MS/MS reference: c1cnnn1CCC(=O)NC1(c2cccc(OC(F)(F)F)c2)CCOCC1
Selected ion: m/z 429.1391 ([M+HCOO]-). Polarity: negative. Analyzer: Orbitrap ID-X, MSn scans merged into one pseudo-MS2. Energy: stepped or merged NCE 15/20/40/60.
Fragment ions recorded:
# mz	I
383.1336	1.00
68.0251	0.91
84.9904	0.13
44.9977	0.08
